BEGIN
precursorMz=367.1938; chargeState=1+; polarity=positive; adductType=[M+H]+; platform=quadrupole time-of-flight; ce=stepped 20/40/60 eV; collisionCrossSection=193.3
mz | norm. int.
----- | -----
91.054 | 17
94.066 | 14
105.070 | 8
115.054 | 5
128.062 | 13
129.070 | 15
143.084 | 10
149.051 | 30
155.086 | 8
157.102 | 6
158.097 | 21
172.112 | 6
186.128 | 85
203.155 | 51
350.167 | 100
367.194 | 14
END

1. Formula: C21H23FN4O
2. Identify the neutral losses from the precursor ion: H3N (ammonia) to 350.167
3. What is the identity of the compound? 1-(1-{[3-(4-fluorophenyl)-1,2,4-oxadiazol-5-yl]methyl}-4-phenylpiperidin-4-yl)methanamine
4. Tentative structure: NCC1(c2ccccc2)CCN(Cc2nc(-c3ccc(F)cc3)no2)CC1
